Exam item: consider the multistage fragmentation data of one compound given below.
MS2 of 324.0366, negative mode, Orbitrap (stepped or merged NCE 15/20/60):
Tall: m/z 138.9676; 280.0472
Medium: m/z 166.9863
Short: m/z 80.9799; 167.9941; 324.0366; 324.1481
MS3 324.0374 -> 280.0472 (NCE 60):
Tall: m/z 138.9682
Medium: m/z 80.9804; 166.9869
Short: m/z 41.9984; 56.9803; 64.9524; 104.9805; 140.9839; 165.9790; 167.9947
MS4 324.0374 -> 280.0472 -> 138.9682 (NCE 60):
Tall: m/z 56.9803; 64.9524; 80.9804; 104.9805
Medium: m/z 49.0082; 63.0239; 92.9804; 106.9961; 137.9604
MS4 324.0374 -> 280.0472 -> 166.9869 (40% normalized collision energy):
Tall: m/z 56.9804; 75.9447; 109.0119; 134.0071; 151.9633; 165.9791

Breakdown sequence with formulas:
C14H14NO4S2- -(CO2)-> C13H14NO2S2- -(C7H11NO2)-> C6H3S2-
C14H14NO4S2- -(CO2)-> C13H14NO2S2- -(C6H9O2)-> C7H5NS2-
The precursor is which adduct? [M-H]-
Which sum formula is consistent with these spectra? C14H15NO4S2
Best-matching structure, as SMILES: O=C(O)c1sc2ccsc2c1CNC(=O)C1CCCCO1
